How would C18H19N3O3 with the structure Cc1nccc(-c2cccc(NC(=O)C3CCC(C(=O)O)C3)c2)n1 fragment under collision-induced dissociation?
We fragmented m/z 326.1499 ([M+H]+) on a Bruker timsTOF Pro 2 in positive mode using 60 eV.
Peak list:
over 30%:
158.0845 / 116.0500 / 118.0657 / 144.0452 / 101.0391
5 to 30%:
91.0548 / 117.0574 / 186.1030
Ion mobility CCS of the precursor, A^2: 185.1
